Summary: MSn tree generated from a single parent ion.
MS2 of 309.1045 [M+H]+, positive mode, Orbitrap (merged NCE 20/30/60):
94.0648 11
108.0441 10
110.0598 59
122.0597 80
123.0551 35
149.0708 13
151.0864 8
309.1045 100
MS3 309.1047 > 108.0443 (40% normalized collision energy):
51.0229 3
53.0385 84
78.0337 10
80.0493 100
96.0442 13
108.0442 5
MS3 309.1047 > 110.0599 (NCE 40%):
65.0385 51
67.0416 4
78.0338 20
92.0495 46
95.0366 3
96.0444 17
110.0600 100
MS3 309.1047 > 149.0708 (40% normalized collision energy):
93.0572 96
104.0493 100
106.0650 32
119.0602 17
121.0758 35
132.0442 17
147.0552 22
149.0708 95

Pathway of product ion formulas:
C15H15F2N2O3+ -(C9H9F2NO2)-> C6H6NO+
C15H15F2N2O3+ -(C9H7F2NO2)-> C6H8NO+
C15H15F2N2O3+ -(C7H6F2O2)-> C8H9N2O+
- Predicted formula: C15H14F2N2O3
- Please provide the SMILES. COc1ncccc1CNC(=O)COc1ccc(F)c(F)c1
- What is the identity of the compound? 2-(3,4-DIFLUOROPHENOXY)-N-[(2-METHOXYPYRIDIN-3-YL)METHYL]ACETAMIDE
